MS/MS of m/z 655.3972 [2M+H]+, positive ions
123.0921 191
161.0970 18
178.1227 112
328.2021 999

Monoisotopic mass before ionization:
327.1947
What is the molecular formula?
C19H25N3O2
MS2 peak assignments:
328.2021 C19H26N3O2+, 178.1227 C11H16NO+, 123.0921 C7H11N2+
In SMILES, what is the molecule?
COc1ccccc1C1CCN(C(=O)C(C)c2c(C)n[nH]c2C)C1
Which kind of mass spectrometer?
Bruker timsTOF Pro 2
CE:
stepped 20/40/60 eV
Collision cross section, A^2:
262.6
